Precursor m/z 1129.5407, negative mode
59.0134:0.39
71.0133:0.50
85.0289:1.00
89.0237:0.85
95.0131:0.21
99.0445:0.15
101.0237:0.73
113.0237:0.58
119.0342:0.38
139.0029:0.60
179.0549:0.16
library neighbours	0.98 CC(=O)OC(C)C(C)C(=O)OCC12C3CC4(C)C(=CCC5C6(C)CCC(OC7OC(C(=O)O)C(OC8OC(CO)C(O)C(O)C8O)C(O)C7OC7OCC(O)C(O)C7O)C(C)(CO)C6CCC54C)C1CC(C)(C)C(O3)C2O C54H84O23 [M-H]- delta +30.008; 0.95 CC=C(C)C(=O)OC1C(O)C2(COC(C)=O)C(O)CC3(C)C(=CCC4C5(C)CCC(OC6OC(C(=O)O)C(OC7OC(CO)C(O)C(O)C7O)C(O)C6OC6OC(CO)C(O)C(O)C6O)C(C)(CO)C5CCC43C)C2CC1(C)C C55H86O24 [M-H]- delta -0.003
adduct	[M-H]-
neutral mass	1130.5509
formula	C55H86O24
fragments	119.0342 C4H7O4-; 113.0237 C5H5O3-; 101.0237 C4H5O3-; 95.0131 C5H3O2-; 89.0237 C3H5O3-; 85.0289 C4H5O2-; 71.0133 C3H3O2-; 59.0134 C2H3O2-
np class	Terpenoids / Triterpenoids
smiles	CC=C(C)C(=O)OC1C(OC(C)=O)C2(CO)C(O)CC3(C)C(=CCC4C5(C)CCC(OC6OC(C(=O)O)C(OC7OC(CO)C(O)C(O)C7O)C(O)C6OC6OC(CO)C(O)C(O)C6O)C(C)(CO)C5CCC43C)C2CC1(C)C
name	beta-Escin
instrument	Orbitrap ID-X
collision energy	NCE 20/30/60 merged
